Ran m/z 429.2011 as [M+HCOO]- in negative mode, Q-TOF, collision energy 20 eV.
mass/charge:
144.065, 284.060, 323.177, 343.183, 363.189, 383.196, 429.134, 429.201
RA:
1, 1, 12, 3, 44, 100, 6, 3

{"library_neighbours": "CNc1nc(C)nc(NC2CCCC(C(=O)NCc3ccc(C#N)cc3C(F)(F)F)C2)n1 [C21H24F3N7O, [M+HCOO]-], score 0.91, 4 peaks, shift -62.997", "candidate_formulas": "C15H33FN4O2S2 (0.0 ppm), C12H30Cl2N10 (-0.8 ppm), C20H27F3N2O2 (+1.1 ppm), C13H30FN6O4P (-5.5 ppm); 65 CHNOPSFCl formulas within 10 ppm", "formula": "C20H27F3N2O2", "precursor_ion": "C21H28F3N2O4-", "fragments": "383.196 C20H26F3N2O2-, 363.189 C20H25F2N2O2-", "smiles": "O=C(NCC1CC(O)CN1Cc1ccccc1)C1CCCCC1C(F)(F)F"}
